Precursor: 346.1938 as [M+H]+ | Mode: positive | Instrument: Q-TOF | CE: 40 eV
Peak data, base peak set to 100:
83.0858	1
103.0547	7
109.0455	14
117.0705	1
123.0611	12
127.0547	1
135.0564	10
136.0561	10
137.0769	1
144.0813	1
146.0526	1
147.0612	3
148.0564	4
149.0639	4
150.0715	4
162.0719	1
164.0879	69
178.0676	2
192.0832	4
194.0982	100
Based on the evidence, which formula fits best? C19H24FN3O2
Putative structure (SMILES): Fc1ccccc1C1CN(Cc2noc(C3CCCCC3)n2)CCO1
